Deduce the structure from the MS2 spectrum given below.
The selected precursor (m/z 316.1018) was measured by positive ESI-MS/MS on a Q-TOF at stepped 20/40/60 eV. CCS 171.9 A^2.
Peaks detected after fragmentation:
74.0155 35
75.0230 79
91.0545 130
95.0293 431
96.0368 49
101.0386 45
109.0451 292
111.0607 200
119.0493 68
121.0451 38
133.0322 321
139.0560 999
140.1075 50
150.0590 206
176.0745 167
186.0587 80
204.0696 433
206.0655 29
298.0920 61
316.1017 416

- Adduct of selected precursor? [M+H]+
- What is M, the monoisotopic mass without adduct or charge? 315.0941
- Elemental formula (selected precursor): C14H19FNO4S+
- Product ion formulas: 139.0560 C8H8FO+, 133.0322 C5H9O2S+, 95.0293 C6H4F+
- Label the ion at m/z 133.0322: C5H9O2S+
- Characteristic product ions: 109.0451 = fluorobenzyl
- Which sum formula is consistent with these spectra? C14H18FNO4S
- Proposed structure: CC(Oc1cccc(F)c1)C(=O)NCC1CCS(=O)(=O)C1
